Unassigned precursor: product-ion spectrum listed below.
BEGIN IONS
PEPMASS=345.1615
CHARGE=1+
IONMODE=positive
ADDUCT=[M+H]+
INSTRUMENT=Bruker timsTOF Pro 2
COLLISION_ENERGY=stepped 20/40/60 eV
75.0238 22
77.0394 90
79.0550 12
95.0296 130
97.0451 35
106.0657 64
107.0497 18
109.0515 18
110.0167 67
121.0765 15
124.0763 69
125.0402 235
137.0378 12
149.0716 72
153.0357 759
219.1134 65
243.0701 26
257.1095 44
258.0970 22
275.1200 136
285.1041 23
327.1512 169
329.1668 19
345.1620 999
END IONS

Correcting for [M+H]+, the parent compound comes out at 345.1615 - 1.0073 = 344.1542 Da.
Formula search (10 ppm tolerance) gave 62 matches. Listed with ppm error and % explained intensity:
C16H22F2N2O4 -1.6 ppm, 98%
C19H21FN2O3 +1.8 ppm, 100%
C14H22ClFN6O +4.2 ppm, 99%
C12H18F2N8O2 +6.2 ppm, 99%
C19H21FN2O3 (+1.8 ppm, RDBE 10) gives the best fit to the product ions.
Fragments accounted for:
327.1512 C19H20FN2O2+, loss of water (H2O)
275.1200 C15H16FN2O2+, loss of C4H6O
257.1095 C15H14FN2O+, loss of C4H8O2
153.0357 C8H6FO2+, loss of C11H16N2O
125.0402 C7H6FO+, loss of C12H16N2O2
110.0167 C6H3FO+, loss of C13H19N2O2
106.0657 C7H8N+, loss of C12H14FNO3
97.0451 C6H6F+, loss of C13H16N2O3
95.0296 C6H4F+, loss of C13H18N2O3
Fragment-to-structure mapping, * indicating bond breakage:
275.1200 *Nc1ccc(C)c(NC(=O)c2ccc(F)c(OC)c2)c1
153.0357 *C(=O)c1ccc(F)c(OC)c1
125.0402 *c1ccc(F)c(OC)c1
110.0167 *Oc1cc(*)ccc1F
Final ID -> c1cc(C(=O)Nc2cc(NC(=O)C(C)C)ccc2C)cc(OC)c1F | C19H21FN2O3
